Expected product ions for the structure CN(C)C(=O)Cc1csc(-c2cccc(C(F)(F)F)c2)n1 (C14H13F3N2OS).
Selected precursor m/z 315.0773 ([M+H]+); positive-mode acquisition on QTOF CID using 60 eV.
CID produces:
172.037 (100), 70.996 (70), 145.026 (12, C7H4F3+), 242.025 (9, C11H7F3NS+), 243.032 (7, C11H8F3NS+), 215.015 (6), 171.042 (4), 151.036 (3)
